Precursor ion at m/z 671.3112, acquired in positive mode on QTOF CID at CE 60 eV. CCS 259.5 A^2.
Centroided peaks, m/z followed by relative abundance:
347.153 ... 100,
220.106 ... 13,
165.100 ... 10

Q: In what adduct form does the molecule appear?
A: [2M+Na]+
Q: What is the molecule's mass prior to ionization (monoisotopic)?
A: 324.1620
Q: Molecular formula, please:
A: C15H24N4O2S
Q: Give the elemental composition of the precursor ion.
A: C30H48N8NaO4S2+
Q: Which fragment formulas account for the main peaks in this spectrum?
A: 220.106 C9H15N3NaO2+, 165.100 C7H14N2NaO+
Q: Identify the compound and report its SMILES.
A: C(C)N1CCCN(C(=O)NCC(C)c2ncc(C)s2)CC1=O
